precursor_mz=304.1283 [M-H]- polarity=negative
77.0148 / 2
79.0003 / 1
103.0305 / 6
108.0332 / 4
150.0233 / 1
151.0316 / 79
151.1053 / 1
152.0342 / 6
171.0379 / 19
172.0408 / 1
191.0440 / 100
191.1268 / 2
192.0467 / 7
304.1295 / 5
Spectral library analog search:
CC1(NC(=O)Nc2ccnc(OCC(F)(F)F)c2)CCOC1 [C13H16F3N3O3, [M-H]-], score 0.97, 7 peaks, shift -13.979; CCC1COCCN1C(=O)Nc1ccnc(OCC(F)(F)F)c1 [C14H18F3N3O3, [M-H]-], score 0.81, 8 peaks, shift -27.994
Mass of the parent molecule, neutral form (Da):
305.1351
Formulas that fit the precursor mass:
C13H18F3N3O2 (+1.5 ppm), C12H23ClF3NO2 (-4.5 ppm), C7H21ClFN7O3 (-7.4 ppm); 25 CHNOPSFCl formulas within 10 ppm
State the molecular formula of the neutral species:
C13H18F3N3O2
What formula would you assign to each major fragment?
191.0440 C7H6F3N2O-, 171.0379 C7H5F2N2O-, 151.0316 C7H4FN2O-
Report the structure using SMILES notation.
CCC(CC)NC(=O)Nc1ccnc(OCC(F)(F)F)c1
Instrument:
Bruker timsTOF Pro 2
Collision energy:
20/40/60 eV combined
Collision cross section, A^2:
173.9
